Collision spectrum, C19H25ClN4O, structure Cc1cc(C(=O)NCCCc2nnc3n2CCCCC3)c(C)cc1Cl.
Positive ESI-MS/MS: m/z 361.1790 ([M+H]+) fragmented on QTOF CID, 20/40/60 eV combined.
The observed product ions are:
strong (>30%): 139.032 [C8H8Cl+] 167.027 [C9H8ClO+] 178.135 [C10H16N3+] 361.180 [C19H26ClN4O+]
medium (5-30%): 77.039 [C6H5+] 103.055 [C8H7+] 122.072 [C6H8N3+] 136.088 [C7H10N3+]
